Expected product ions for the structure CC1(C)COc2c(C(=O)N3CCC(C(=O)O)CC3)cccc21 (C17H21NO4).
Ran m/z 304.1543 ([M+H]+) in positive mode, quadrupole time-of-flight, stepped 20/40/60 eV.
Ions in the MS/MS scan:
Tall (>30%): 133.029 [C8H5O2+] 175.076 [C11H11O2+]
Medium (5-30%): 91.054 [C7H7+] 105.033 [C7H5O+] 304.155 [C17H22NO4+]
Short (<5%): 77.038 [C6H5+] 132.057 [C9H8O+] 147.044 [C9H7O2+]
